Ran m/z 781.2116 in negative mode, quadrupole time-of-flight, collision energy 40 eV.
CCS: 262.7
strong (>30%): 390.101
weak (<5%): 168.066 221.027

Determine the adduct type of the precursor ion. [2M-H]-. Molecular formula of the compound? C19H21NO6S. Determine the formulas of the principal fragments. 390.101 C19H20NO6S-. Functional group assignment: carboxylic acid, amide, sulfone, benzene ring, furan. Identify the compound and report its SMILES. O=C(NC1CCC(C(=O)O)CC1)c1occc1CS(=O)(=O)c1ccccc1.
